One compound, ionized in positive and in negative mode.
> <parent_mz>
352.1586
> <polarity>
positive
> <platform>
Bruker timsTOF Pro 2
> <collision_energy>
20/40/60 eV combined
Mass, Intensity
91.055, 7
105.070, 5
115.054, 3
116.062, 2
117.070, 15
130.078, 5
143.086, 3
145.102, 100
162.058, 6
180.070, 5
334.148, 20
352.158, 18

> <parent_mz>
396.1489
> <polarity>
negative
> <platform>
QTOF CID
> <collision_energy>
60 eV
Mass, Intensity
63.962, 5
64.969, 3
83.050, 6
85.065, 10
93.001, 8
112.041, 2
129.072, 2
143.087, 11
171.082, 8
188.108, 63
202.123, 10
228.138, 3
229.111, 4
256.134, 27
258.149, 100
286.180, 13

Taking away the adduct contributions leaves 351.1513 from 352.1586 as [M+H]+; 351.1507 from 396.1489 as [M+HCOO]-.
Formula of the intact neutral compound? C18H25NO4S
For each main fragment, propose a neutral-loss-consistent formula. from the [M+HCOO]- precursor, 286.180 C18H24NO2-, 258.149 C16H20NO2-, 256.134 C16H18NO2-, 188.108 C12H14NO-, 143.087 C11H11-
Connectivity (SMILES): CC1(C(=O)NCC2(O)CCS(=O)(=O)CC2)CCc2ccccc2C1
